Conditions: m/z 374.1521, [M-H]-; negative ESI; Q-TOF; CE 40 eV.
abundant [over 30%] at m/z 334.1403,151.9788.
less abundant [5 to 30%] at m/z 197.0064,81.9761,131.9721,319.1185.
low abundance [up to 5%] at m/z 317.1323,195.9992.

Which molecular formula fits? C17H24F3N3OS
What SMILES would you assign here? CN(Cc1nc(C(F)(F)F)cs1)C(=O)NC1CCCC12CCCCC2
What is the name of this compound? 3-methyl-1-{spiro[4.5]decan-1-yl}-3-{[4-(trifluoromethyl)-1,3-thiazol-2-yl]methyl}urea
